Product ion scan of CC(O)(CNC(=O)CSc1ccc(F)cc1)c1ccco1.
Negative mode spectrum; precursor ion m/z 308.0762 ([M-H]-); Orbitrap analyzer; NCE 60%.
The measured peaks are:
major: m/z 127.0016
moderate: m/z 41.9980,95.0296
minor: m/z 67.0183,70.0292,141.0172
